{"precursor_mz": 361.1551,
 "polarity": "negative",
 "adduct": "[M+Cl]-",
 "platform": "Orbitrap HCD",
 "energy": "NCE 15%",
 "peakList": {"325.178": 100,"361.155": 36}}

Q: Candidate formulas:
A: C17H22N6O (+0.6 ppm), C14H23FN6O2 (-2.9 ppm), C15H27N4O2P (-4.5 ppm); 17 CHNOPSFCl formulas within 5 ppm
Q: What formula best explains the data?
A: C17H22N6O
Q: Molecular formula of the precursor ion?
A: C17H22ClN6O-
Q: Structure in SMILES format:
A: CCn1nnnc1-c1cccc(NC(=O)N2CCC(C3CC3)C2)c1
